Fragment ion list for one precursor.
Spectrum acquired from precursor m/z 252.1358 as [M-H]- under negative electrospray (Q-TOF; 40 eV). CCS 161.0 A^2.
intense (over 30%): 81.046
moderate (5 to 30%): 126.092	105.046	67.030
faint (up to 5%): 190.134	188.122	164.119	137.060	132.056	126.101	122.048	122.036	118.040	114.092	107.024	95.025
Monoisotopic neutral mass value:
253.1426
Assign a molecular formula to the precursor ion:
C12H18N3O3-
Dominant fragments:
126.092 C7H12NO-; 81.046 C4H5N2-; 67.030 C3H3N2-
Annotate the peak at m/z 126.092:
C7H12NO-
What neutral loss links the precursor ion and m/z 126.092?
C5H6N2O2
Proposed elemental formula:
C12H19N3O3
Sum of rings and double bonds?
5
Which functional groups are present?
carboxylic acid; amide; imidazole
Structure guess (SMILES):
Cn1cncc1C(=O)N(CC(=O)O)CC(C)(C)C
